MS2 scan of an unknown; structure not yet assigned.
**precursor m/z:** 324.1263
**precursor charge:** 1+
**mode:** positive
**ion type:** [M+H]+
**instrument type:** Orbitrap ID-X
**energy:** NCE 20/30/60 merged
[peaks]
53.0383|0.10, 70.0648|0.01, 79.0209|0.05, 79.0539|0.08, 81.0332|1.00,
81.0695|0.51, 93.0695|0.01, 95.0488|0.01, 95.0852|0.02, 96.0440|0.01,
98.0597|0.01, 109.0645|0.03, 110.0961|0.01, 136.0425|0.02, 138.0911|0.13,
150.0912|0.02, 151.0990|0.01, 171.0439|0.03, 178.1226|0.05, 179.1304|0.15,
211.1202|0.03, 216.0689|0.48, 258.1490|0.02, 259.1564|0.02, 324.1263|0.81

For [M+H]+ the neutral molecule weighs 324.1263 - 1.0073 = 323.1190.
Candidates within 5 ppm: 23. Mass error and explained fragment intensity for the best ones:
C16H21NO4S -0.3 ppm, 100%
C11H22ClN5O2S +2.3 ppm, 98%
C10H22N5O3PS +2.9 ppm, 99%
C13H22FNO5S -3.9 ppm, 98%
C9H18FN7O3S +4.4 ppm, 99%
Tied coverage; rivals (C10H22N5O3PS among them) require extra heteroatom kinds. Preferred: C16H21NO4S, -0.3 ppm, RDBE 7.
Major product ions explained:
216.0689 C9H14NO3S+, loss of C7H8O
179.1304 C11H17NO+, loss of C5H5O3S
138.0911 C8H12NO+, loss of C8H10O3S
81.0695 C6H9+, loss of C10H13NO4S
81.0332 C5H5O+, loss of C11H17NO3S
79.0539 C6H7+, loss of C10H15NO4S
53.0383 C4H5+, loss of C12H17NO4S
Fragmentation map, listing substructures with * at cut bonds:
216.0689 *N1CCC(S(=O)(=O)Cc2ccco2)C1
179.1304 *C1CCN(C(=O)C2CC=CCC2)C1
81.0695 *C1CC=CCC1
81.0332 *Cc1ccco1
Answer: C16H21NO4S, O=C(C1CC=CCC1)N1CCC(S(=O)(=O)Cc2ccco2)C1
